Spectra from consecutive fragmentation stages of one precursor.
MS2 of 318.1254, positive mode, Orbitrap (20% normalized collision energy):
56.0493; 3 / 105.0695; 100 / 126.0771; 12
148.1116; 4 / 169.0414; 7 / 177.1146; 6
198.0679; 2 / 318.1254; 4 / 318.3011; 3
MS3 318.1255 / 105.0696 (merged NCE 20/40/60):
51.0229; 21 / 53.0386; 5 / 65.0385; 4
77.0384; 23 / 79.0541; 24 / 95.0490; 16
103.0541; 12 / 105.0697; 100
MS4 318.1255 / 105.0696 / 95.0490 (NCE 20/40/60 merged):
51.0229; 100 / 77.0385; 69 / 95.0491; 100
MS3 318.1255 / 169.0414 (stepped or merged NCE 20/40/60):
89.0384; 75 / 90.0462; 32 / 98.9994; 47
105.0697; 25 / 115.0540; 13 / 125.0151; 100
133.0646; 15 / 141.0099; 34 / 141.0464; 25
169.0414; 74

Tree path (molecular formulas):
C18H21ClNO2+, minus C10H12ClNO2 gives C8H9+
C18H21ClNO2+, minus C9H11NO gives C9H10ClO+
- Adduct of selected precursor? [M+H]+
- What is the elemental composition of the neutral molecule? C18H20ClNO2
- SMILES: Clc1ccc(OC(C)C(=O)NCc2ccc(C)cc2)c(C)c1
